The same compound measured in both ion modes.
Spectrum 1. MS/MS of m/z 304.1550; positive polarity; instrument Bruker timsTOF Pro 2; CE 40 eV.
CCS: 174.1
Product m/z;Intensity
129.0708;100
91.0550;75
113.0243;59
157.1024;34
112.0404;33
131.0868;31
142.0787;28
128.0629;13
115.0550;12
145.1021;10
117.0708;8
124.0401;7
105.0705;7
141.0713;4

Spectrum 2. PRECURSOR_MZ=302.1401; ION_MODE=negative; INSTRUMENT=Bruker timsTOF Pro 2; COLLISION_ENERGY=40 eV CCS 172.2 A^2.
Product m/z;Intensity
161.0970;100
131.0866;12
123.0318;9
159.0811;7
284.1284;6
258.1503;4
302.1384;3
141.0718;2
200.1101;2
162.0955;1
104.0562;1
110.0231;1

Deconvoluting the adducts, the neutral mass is 303.1477 from 304.1550 as [M+H]+; 303.1474 from 302.1401 as [M-H]-.
- Molecular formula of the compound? C17H21NO4
- Assign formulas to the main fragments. from the [M+H]+ precursor, 157.1024 C12H13+; 129.0708 C10H9+; 113.0243 C5H5O3+; 112.0404 C5H6NO2+; 91.0550 C7H7+
- Connectivity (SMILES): O=C(O)C1CC1C(=O)NCC1(c2ccccc2)CCOCC1
- Annotated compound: 2-{[(4-phenyloxan-4-yl)methyl]carbamoyl}cyclopropane-1-carboxylic acid
